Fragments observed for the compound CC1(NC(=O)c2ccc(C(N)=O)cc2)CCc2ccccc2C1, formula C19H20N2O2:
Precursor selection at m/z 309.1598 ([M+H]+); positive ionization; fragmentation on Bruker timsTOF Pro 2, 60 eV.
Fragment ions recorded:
5-30%: 75.0234 [C6H3+] 92.0493 [C6H6N+] 105.0333 [C7H5O+] 116.0619 [C9H8+] 120.0452 [C7H6NO+] 128.0618 [C10H8+] 145.1019 [C11H13+] | >30%: 77.0392 [C6H5+] 91.0547 [C7H7+] 103.0182 [C7H3O+] 105.0701 [C8H9+] 115.0541 [C9H7+] 117.0702 [C9H9+] 129.0702 [C10H9+] 130.0782 [C10H10+] 148.0395 [C8H6NO2+]
CCS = 256.1
